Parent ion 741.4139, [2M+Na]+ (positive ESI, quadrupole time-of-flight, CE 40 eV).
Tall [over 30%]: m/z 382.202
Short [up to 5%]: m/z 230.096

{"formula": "C19H26FN5O", "fragments": "382.202 C19H26FN5NaO+"}
